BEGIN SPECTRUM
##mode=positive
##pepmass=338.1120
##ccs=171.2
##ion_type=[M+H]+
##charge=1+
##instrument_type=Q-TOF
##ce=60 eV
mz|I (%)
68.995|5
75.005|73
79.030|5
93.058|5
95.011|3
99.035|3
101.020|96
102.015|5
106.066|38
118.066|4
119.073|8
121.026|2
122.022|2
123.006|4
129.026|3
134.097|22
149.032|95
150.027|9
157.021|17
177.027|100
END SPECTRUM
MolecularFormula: C16H14F3N3O2
Which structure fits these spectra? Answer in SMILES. CC1Cc2ccccc2N1C(=O)Cn1nc(C(F)(F)F)ccc1=O
